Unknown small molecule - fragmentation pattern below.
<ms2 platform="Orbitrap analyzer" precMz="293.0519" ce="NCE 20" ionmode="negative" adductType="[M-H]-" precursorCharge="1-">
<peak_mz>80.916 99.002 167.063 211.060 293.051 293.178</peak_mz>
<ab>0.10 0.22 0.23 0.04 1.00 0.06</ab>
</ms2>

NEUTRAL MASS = 294.0594
PRECURSOR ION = C14H14ClN2OS-
FRAGMENTS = 167.063 C10H12Cl-, 99.002 C3H3N2S-
FORMULA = C14H15ClN2OS
CLASS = Benzene and substituted derivatives / Phenylacetamides
GROUPS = amide; benzene ring; thiazole; aryl chloride
NAME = 4-CMTB
SMILES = CC(C)C(C(=O)Nc1nccs1)c1ccc(Cl)cc1
